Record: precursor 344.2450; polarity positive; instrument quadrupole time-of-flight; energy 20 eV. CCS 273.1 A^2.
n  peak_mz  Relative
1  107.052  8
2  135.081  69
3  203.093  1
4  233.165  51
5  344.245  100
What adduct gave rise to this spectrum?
[M+H]+
Precursor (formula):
C19H30N5O+
Annotate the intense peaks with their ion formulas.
233.165 C14H21N2O+; 135.081 C9H11O+
Label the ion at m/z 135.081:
C9H11O+
Molecular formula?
C19H29N5O
Resolved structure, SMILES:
C1CN(Cc2nnc(CC)n2C)CCN1Cc1ccc(OCC)cc1
